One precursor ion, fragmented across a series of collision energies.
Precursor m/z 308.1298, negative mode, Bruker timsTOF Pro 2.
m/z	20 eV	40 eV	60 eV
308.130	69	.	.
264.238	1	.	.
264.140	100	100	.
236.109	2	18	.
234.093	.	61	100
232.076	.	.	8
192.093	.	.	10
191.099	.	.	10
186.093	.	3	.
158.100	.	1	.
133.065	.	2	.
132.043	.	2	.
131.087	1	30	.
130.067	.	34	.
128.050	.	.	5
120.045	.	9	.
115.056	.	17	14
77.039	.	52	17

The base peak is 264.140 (C18H18NO-) when the collision energy is low and 234.093 (C16H12NO-) when it is high.
- Fragmented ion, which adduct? [M-H]-
- Which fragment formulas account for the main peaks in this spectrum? 264.140 C18H18NO-, 236.109 C16H14NO-, 234.093 C16H12NO-, 131.087 C10H11-, 130.067 C9H8N-, 115.056 C9H7-, 77.039 C6H5-
- Top-ranked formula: C19H19NO3
- Proposed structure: CCC1c2ccccc2CCN1C(=O)c1cccc(C(=O)O)c1
- Which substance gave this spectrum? 3-(1-ethyl-1,2,3,4-tetrahydroisoquinoline-2-carbonyl)benzoic acid
